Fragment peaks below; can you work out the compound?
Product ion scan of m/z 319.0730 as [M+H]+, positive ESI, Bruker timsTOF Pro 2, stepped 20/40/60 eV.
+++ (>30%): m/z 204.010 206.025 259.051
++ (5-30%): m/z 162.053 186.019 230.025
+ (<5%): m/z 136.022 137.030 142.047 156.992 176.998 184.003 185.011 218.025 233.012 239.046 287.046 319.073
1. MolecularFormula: C13H13F3N2O2S
2. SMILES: COCC(=O)Nc1cc(C(F)(F)F)ccc1SCCC#N
